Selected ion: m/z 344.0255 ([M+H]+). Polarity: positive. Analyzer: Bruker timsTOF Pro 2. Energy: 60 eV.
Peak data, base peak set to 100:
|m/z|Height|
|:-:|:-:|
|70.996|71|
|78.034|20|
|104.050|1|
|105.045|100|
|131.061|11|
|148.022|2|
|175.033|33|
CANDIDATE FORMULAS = C12H8F3N5S2 (+2.6 ppm), C20H7FNO2P (-4.7 ppm), C15H15Cl2NO2S (-5.3 ppm), C8H10F5NO6S (+9.7 ppm); 116 CHNOPSFCl formulas within 10 ppm
FORMULA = C12H8F3N5S2
PRECURSOR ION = C12H9F3N5S2+
SMILES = FC(F)(F)c1nnc(NCc2csc(-c3ccccn3)n2)s1
